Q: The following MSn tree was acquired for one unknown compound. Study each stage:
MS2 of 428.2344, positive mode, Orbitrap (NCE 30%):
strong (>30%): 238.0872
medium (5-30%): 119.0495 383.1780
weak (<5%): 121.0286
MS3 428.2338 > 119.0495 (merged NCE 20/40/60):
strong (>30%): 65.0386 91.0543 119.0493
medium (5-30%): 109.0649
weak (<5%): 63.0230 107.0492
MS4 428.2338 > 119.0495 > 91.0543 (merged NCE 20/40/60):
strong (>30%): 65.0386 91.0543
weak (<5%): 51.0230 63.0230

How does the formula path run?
C27H30N3O2+ -(C19H23N3O)-> C8H7O+ -(CO)-> C7H7+
Adduct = [M+H]+
Formula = C27H29N3O2
Class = Benzene and substituted derivatives / Anilides
Name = Mozavaptan
Smiles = Cc1ccccc1C(=O)Nc1ccc(C(=O)N2CCCC(N(C)C)c3ccccc32)cc1
